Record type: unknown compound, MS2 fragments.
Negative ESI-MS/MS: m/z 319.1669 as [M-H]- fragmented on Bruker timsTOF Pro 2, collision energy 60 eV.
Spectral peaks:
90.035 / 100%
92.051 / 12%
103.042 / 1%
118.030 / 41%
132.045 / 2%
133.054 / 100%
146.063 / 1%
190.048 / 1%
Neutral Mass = 320.1736
Precursor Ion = C17H23N2O4-
Formula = C17H24N2O4
Smiles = O(CC(=O)N(C(C)C)C(C)C)C(=O)c1cccc(NC(C)=O)c1
Name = [bis(propan-2-yl)carbamoyl]methyl 3-acetamidobenzoate
